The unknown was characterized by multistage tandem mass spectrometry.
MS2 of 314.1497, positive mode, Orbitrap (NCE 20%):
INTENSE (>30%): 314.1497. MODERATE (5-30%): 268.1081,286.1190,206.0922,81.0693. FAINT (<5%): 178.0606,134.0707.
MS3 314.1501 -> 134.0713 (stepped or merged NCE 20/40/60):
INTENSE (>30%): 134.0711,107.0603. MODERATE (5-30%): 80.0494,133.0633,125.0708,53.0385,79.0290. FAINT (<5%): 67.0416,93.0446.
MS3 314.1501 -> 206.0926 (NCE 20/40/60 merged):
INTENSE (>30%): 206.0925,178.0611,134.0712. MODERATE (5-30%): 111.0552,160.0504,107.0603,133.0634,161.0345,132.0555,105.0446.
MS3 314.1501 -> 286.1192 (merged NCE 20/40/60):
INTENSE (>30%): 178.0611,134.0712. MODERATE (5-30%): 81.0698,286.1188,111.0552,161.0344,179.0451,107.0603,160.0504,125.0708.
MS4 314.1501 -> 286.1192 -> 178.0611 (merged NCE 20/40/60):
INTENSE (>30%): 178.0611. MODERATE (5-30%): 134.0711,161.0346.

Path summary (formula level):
C17H20N3O3+ -(C10H12O3)-> C7H8N3+
C17H20N3O3+ -(C7H8O)-> C10H12N3O2+
C17H20N3O3+ -(C2H4)-> C15H16N3O3+ -(C7H8O)-> C8H8N3O2+
State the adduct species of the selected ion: [M+H]+. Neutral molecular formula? C17H19N3O3. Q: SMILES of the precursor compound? C1C=CCC(C(=O)Nc2ccn3ncc(C(=O)OCC)c3c2)C1.
